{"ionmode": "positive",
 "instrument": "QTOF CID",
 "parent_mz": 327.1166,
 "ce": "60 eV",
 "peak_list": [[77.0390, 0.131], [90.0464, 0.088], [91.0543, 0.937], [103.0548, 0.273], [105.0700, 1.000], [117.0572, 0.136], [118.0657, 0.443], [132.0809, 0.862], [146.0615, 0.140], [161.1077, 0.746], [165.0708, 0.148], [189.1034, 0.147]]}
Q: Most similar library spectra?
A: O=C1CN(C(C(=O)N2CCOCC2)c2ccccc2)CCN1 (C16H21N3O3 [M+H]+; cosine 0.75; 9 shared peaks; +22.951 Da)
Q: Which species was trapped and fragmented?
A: [M+H]+
Q: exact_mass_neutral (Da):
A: 326.1089
Q: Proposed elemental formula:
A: C18H18N2O2S
Q: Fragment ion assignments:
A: 189.1034 C11H13N2O+, 161.1077 C10H13N2+, 146.0615 C9H8NO+, 132.0809 C9H10N+, 118.0657 C8H8N+, 117.0572 C8H7N+, 103.0548 C8H7+, 91.0543 C7H7+
Q: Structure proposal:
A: O=C1CN(C(=O)C(Sc2ccccc2)c2ccccc2)CCN1
Q: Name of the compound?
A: 4-[2-phenyl-2-(phenylsulfanyl)acetyl]piperazin-2-one
